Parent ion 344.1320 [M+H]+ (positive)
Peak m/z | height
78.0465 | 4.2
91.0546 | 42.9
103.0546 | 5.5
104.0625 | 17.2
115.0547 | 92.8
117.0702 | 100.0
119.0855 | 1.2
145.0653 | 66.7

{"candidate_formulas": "C19H19ClFN3 (-1.3 ppm), C19H21NO3S (+1.5 ppm), C16H20ClF2N3O (-4.6 ppm); 65 CHNOPSFCl formulas within 10 ppm", "formula": "C19H21NO3S", "groups": "amide, sulfone, benzene ring", "smiles": "CS(=O)(=O)CC(NC(=O)c1ccc2c(c1)CCC2)c1ccccc1", "name": "N-(2-methanesulfonyl-1-phenylethyl)-2,3-dihydro-1H-indene-5-carboxamide", "instrument": "Bruker timsTOF Pro 2", "collision_energy": "60 eV", "ccs": "183.7"}
